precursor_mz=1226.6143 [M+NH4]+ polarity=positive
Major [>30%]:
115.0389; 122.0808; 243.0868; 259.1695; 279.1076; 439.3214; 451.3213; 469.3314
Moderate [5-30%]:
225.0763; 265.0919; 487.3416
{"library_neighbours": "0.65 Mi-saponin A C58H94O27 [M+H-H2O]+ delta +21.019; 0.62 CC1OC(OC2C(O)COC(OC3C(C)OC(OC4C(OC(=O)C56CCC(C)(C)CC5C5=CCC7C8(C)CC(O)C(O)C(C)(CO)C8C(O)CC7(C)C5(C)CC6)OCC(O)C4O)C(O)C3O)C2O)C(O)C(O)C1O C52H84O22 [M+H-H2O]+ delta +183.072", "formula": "C57H92O27", "precursor_ion": "C57H96NO27+", "smiles": "CC1OC(OC2C(OC(=O)C34CCC(C)(C)CC3C3=CCC5C6(C)CC(O)C(OC7OC(CO)C(O)C(O)C7O)C(C)(CO)C6C(O)CC5(C)C3(C)CC4)OCC(O)C2O)C(O)C(O)C1OC1OCC(O)C(OC2OCC(O)(CO)C2O)C1O", "name": "Butyroside A", "instrument": "Orbitrap ID-X", "collision_energy": "20% (normalized)"}
